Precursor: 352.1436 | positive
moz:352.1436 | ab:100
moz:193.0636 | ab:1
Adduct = [M+H]+
Neutral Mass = 351.1365
Formula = C15H21N5O3S
Smiles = Cc1cc(-c2ccncc2)nn1CCNC(=O)CN(C)S(C)(=O)=O
Instrument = Orbitrap ID-X
Collision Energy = 15% (normalized)
